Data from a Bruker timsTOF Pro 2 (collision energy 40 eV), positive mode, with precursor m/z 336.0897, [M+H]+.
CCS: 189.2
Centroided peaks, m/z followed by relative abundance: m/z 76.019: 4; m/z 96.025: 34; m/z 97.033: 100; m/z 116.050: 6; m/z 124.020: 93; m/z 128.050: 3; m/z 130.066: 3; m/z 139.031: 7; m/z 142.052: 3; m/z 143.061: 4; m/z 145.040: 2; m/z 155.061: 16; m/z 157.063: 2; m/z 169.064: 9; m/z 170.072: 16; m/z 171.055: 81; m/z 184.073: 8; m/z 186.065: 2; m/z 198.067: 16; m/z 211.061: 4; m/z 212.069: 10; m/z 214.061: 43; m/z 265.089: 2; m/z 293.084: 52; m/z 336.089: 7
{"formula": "C17H10FN5O2", "smiles": "Fc1cnccc1-c1nc(-c2ccc(Oc3ncccn3)cc2)no1"}
